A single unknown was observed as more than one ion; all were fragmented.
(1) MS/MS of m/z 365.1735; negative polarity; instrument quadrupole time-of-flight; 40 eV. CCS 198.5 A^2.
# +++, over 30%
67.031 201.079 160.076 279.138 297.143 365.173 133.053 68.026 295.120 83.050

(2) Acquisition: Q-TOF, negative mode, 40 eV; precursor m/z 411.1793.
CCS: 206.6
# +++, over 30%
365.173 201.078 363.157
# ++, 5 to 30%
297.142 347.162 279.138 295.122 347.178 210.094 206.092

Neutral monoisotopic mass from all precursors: 366.1808 from 365.1735 as [M-H]-; 366.1811 from 411.1793 as [M+HCOO]-.
FORMULA: C19H22N6O2
FRAGMENTS: from the [M-H]- precursor, 201.079 C10H9N4O-, 160.076 C10H10NO-, 83.050 C5H7O-, 68.026 C2H2N3-, 67.031 C3H3N2-
SMILES: O=C(NC1CC(Cn2cccn2)CC1O)c1ccc(Cn2ccnn2)cc1
NAME: rac-N-[(1R,2R)-2-hydroxy-4-[(1H-pyrazol-1-yl)methyl]cyclopentyl]-4-[(1H-1,2,3-triazol-1-yl)methyl]benzamide
